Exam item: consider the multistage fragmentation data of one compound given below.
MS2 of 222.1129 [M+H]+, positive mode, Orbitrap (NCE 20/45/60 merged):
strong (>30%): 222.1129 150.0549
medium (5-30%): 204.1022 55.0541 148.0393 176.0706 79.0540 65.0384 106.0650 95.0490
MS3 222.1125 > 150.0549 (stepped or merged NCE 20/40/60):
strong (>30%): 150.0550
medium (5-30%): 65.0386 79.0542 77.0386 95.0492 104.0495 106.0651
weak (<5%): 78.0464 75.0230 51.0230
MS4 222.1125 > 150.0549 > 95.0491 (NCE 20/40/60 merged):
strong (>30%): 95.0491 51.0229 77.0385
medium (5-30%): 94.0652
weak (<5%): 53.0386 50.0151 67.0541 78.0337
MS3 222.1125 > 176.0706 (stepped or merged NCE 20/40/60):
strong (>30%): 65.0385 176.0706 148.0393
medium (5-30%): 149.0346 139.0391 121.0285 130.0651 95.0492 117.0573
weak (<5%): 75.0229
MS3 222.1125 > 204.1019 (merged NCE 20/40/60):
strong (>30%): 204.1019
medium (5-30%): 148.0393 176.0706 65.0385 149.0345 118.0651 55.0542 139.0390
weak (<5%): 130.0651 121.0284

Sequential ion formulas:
C12H16NO3+ -(C4H8O)-> C8H8NO2+ -(C2HNO)-> C6H7O+
C12H16NO3+ -(C2H6O)-> C10H10NO2+
C12H16NO3+ -(H2O)-> C12H14NO2+
FORMULA	C12H15NO3
SMILES	C1CN(c2ccc(C(=O)O)cc2)CCC1O
